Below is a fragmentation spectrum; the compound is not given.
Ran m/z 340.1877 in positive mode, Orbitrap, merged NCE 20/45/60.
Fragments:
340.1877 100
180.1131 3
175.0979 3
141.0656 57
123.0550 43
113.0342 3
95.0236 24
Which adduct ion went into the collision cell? [M+H]+. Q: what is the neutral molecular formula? C17H21N7O. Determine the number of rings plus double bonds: 11. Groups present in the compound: amide; pyridine; pyrazole. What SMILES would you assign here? CCn1ccc(C(=O)N2CCCN(c3nnc4ccccn34)CC2)n1.
